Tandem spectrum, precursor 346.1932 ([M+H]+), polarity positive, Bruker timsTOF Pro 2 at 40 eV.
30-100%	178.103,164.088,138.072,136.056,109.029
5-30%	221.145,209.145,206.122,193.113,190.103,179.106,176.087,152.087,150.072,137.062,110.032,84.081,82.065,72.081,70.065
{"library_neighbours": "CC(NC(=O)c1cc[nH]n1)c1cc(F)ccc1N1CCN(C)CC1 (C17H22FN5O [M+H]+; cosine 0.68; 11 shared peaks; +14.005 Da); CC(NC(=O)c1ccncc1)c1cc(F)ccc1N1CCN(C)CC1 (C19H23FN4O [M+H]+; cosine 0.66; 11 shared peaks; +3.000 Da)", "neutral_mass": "345.1853", "formula": "C19H24FN3O2", "precursor_ion": "C19H25FN3O2+", "rdbe": "9", "smiles": "Cc1ccc(C(=O)NCc2cc(F)ccc2N2CCCN(C)CC2)o1"}
